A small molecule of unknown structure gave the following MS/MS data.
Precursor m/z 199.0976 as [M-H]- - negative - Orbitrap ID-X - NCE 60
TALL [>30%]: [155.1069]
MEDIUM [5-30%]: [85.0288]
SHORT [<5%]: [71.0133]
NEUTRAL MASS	200.1049
FORMULA	C10H16O4
RDBE	3
GROUPS	carboxylic acid
SMILES	CC1(C(=O)O)CCC(C(=O)O)C1(C)C
